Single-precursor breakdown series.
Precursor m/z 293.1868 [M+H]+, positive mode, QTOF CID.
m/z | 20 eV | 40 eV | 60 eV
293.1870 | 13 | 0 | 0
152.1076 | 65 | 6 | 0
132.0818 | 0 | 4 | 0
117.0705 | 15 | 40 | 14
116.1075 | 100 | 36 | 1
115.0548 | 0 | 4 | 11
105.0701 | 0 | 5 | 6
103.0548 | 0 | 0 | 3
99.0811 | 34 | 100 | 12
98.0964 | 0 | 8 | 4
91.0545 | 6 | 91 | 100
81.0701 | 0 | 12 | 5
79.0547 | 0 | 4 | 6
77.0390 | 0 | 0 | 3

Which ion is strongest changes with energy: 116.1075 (C6H14NO+) at the low end, 91.0545 (C7H7+) at the high end.
Question: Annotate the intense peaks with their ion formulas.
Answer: 152.1076 C9H14NO+; 117.0705 C9H9+; 116.1075 C6H14NO+; 115.0548 C9H7+; 99.0811 C6H11O+; 91.0545 C7H7+; 81.0701 C6H9+
Question: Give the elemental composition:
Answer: C16H24N2O3
Question: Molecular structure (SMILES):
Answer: CC(NC(=O)NC(CO)Cc1ccccc1)C1CCCO1
